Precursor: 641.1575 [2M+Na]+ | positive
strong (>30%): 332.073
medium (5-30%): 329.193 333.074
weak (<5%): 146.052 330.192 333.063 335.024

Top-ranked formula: C15H16FNO3S. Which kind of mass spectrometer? Bruker timsTOF Pro 2. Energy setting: 20 eV. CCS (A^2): 240.0.
